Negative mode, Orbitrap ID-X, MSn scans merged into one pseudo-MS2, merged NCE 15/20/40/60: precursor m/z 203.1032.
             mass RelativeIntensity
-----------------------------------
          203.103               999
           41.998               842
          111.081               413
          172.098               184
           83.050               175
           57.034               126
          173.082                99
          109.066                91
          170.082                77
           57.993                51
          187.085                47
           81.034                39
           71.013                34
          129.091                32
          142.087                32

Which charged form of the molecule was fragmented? [M-H]-. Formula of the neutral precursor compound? C8H16N2O4. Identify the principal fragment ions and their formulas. 172.098 C8H14NO3-, 111.081 C7H11O-, 83.050 C5H7O-, 57.034 C3H5O-, 41.998 CNO-. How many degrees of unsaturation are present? 2. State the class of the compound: Organic acids and derivatives > Carboxylic acids and derivatives > Carboxylic acid derivatives. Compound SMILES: O=C(CCCCCCC(=O)NO)NO. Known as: Suberohydroxamic acid.
